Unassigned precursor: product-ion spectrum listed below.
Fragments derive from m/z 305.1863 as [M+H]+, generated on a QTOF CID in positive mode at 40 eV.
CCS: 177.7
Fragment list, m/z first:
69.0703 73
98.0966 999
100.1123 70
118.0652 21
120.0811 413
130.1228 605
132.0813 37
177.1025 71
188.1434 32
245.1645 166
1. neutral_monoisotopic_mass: 304.1787
2. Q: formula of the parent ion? C17H25N2O3+
3. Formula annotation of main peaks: 245.1645 C15H21N2O+; 177.1025 C10H13N2O+; 132.0813 C9H10N+; 130.1228 C7H16NO+; 120.0811 C8H10N+; 100.1123 C6H14N+; 98.0966 C6H12N+; 69.0703 C5H9+
4. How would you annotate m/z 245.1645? C15H21N2O+
5. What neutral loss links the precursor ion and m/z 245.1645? C2H4O2
6. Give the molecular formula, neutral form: C17H24N2O3
7. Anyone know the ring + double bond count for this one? 7
8. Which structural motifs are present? ester, amide, methoxy, secondary amine, benzene ring
9. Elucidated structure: COC(=O)C(NCC(=O)N1CCc2ccccc21)C(C)(C)C
10. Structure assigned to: methyl 2-{[2-(2,3-dihydro-1H-indol-1-yl)-2-oxoethyl]amino}-3,3-dimethylbutanoate
